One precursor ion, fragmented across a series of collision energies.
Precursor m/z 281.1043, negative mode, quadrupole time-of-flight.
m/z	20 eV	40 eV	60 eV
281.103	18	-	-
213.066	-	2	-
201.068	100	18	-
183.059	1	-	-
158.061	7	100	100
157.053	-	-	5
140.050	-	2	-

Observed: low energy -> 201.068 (C11H9N2O2-) base peak; high energy -> 158.061 (C10H8NO-) base peak.
1. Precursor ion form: [M-H]-
2. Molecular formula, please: C15H14N4O2
3. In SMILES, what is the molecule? c1cccc2nc(O)c(C(=O)NCc3ncc[nH]3)c(C)c12
